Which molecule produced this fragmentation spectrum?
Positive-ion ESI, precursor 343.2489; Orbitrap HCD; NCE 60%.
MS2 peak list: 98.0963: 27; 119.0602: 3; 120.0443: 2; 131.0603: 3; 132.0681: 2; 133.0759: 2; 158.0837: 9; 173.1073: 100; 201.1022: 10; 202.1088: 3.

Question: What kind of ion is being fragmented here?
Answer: [M+H]+
Question: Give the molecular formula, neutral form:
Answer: C20H30N4O
Question: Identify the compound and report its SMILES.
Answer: CN(C)CC1CCN(C(=O)C(C)(C)Cc2nc3ccccc3[nH]2)CC1
